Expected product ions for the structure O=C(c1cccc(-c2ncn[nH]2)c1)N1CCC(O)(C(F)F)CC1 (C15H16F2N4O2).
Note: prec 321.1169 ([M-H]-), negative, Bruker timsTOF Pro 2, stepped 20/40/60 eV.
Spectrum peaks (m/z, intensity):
142.0399   0.06; 143.0485   0.40; 144.0568   0.09; 169.0507   0.03; 183.0805   0.03; 187.0625   0.09; 197.0489   0.06; 253.1092   0.15; 263.0945   0.07; 281.1045   0.42; 301.1099   0.24; 321.1158   1.00
